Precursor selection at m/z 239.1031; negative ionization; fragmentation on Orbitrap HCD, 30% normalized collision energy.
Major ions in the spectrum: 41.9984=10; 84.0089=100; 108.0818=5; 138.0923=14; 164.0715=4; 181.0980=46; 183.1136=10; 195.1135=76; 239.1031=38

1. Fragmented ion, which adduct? [M-H]-
2. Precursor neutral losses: CO2 (carbon dioxide) to 195.1135; C2H5NO2 (glycine) to 164.0715
3. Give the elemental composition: C11H16N2O4
4. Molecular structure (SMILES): CN1C(=O)N(CC(=O)O)C(=O)C12CCCCC2
